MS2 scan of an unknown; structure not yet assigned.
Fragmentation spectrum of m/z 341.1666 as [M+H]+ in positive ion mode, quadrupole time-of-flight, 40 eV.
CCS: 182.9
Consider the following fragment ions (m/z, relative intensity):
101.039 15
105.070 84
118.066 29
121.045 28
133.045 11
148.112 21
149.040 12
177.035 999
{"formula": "C20H21FN2O2", "smiles": "Cc1c(C(=O)NCc2ccccc2CN(C)C)oc2ccc(F)cc12"}
